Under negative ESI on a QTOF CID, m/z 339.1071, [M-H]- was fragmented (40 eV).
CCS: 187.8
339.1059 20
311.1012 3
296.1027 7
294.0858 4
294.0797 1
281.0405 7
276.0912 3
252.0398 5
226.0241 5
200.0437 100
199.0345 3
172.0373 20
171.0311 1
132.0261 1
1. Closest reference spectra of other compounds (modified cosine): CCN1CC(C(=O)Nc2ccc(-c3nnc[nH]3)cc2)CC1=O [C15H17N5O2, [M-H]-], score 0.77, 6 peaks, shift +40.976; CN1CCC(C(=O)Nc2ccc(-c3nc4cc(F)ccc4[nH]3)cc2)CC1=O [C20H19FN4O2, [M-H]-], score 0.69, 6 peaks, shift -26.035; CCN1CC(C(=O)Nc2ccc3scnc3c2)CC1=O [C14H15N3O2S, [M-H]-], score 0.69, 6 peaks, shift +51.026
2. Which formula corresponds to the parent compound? C15H15F3N4O2
3. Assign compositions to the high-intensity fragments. 296.1027 C14H13F3N3O-; 226.0241 C9H3F3N3O-; 200.0437 C8H5F3N3-
4. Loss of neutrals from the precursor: CHNO (isocyanic acid) to 296.1027
5. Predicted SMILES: CN1CCC(C(=O)Nc2cc(C(F)(F)F)c3cn[nH]c3c2)CC1=O
